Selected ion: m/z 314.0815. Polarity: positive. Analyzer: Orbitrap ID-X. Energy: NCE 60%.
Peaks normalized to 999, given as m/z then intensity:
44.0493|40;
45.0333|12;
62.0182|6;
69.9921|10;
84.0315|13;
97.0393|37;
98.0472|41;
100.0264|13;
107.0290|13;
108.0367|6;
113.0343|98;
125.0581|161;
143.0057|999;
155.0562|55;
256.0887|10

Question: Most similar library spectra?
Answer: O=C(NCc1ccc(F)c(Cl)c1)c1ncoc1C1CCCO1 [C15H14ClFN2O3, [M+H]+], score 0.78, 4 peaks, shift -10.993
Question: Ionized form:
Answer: [M+H]+
Question: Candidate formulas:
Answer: C12H13ClFN5O2 (+0.1 ppm), C12H12F5NO3 (+1.6 ppm), C11H21FNO2PS2 (+2.2 ppm); 30 CHNOPSFCl formulas within 5 ppm
Question: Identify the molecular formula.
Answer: C12H13ClFN5O2
Question: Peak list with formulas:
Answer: 155.0562 C5H7N4O2+; 143.0057 C7H5ClF+; 97.0393 C4H5N2O+; 44.0493 C2H6N+
Question: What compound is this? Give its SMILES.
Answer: Nc1nonc1C(=O)NCCNCc1c(F)cccc1Cl
